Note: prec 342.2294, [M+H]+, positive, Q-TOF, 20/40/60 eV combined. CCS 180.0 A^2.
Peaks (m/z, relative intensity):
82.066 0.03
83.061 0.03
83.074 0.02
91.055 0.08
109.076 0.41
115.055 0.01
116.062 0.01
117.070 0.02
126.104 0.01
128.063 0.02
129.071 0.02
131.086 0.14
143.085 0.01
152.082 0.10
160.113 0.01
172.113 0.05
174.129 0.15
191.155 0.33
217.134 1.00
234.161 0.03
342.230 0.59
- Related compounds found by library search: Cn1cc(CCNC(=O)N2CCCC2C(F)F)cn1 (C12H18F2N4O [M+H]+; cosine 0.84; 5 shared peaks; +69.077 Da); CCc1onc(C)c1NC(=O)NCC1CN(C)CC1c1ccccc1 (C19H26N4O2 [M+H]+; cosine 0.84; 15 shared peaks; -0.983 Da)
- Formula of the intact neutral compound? C19H27N5O
- What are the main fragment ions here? 217.134 C13H17N2O+, 191.155 C12H19N2+, 109.076 C6H9N2+
- Report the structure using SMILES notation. c1ccccc1C1CN(C)CC1CNC(=O)NC(C)c1ccnn1C
